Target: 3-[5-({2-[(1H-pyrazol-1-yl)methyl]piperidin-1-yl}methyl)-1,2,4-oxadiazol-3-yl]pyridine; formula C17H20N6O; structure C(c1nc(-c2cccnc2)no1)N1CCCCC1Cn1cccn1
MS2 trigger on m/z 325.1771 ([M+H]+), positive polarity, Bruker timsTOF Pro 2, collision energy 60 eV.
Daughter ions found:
110.0968 100 C7H12N+
82.0653 80 C5H8N+
132.0562 18 C7H6N3+
78.0342 13 C5H4N+
79.0544 8 C6H7+
81.0698 8 C6H9+
94.0650 8 C6H8N+
95.0727 6 C6H9N+
96.0806 5 C6H10N+
77.0390 3 C6H5+
